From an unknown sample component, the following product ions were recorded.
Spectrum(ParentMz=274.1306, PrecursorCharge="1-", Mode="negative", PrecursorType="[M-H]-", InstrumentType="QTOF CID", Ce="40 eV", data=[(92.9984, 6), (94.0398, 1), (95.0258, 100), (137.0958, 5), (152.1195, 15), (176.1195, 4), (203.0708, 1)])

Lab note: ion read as [M-H]-, so M = 274.1306 + 1.0073 = 275.1379 Da.
Accurate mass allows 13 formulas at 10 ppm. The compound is C13H17N5O2 (-1.3 ppm, 8 rings plus double bonds).
Fragment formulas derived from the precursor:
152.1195 C8H14N3-, loss of C5H2N2O2
95.0258 C4H3N2O-, loss of C9H13N3O
Structure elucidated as CC(C)Cc1cc(NC(=O)c2ccc(=O)[nH]n2)n(C)n1; its formula is C13H17N5O2.
